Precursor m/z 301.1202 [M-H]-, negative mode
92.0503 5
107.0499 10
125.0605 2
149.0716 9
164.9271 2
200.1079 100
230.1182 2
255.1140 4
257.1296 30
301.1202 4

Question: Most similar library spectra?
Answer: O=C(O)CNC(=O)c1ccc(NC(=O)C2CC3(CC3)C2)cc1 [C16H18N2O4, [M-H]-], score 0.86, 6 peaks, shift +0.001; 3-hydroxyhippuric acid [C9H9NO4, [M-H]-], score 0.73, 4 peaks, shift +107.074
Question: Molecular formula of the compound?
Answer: C16H18N2O4
Question: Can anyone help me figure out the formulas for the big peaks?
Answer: 257.1296 C15H17N2O2-; 255.1140 C15H15N2O2-; 200.1079 C13H14NO-; 149.0716 C8H9N2O-; 107.0499 C7H7O-; 92.0503 C6H6N-
Question: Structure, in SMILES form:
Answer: O=C(O)CNC(=O)c1ccc(NC(=O)CC2C=CCC2)cc1
Question: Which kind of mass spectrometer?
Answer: Orbitrap ID-X
Question: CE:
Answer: 30% (normalized)
